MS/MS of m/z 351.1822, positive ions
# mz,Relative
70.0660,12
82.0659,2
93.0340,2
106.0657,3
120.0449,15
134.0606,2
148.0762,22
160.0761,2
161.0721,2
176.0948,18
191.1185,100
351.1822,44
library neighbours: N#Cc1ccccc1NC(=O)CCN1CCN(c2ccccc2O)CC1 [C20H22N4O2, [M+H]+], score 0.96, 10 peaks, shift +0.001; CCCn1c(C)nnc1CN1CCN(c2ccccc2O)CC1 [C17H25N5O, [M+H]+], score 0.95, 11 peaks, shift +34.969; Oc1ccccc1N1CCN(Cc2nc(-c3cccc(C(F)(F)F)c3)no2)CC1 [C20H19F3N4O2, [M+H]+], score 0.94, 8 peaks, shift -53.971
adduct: [M+H]+
formula: C20H22N4O2
smiles: Cn1c(CN2CCN(c3ccccc3O)CC2)nc2ccccc2c1=O
instrument: Bruker timsTOF Pro 2
collision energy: 20/40/60 eV combined
ccs: 189.3
